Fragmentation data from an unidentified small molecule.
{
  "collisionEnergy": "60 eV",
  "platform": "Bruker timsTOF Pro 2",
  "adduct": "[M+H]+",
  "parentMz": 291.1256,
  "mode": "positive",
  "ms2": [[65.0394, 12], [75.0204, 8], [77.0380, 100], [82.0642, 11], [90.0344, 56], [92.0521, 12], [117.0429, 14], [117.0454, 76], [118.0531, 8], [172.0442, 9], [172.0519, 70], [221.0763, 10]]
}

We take [M+H]+, so the intact neutral weighs 291.1256 - 1.0073 = 290.1183 Da.
Mass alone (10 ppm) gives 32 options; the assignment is C14H15FN4O2, error +1.4 ppm, RDBE 9.
Explaining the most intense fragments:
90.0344 C3H5FNO+, loss of C11H11N3O
82.0642 C5H8N+, loss of C9H8FN3O2
77.0380 C6H5+, loss of C8H11FN4O2; phenyl
Substructures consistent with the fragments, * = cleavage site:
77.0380 *c1ccccc1
Name: [(2S,4S)-4-fluoro-1-(1-phenyl-1H-1,2,4-triazole-3-carbonyl)pyrrolidin-2-yl]methanol; Formula: C14H15FN4O2; SMILES: O=C(c1ncn(-c2ccccc2)n1)N1CC(F)CC1CO
